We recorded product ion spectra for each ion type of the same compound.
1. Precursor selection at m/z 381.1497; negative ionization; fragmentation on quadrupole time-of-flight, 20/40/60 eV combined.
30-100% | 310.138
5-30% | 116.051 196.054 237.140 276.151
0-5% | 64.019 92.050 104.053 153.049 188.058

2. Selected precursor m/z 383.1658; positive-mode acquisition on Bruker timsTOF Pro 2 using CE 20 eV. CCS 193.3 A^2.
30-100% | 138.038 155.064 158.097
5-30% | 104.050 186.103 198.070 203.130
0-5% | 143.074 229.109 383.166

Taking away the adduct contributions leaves 382.1570 from 381.1497 as [M-H]-, 382.1585 from 383.1658 as [M+H]+.
What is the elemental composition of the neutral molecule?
C19H22N6OS
Can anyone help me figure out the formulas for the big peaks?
from the [M-H]- precursor, 196.054 C8H10N3OS-; 153.049 C7H9N2S-; 64.019 C4H2N-
Suggested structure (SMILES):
CC(C)(NC(=O)NC(c1nccs1)C1CC1)c1cn(-c2ccccc2)nn1
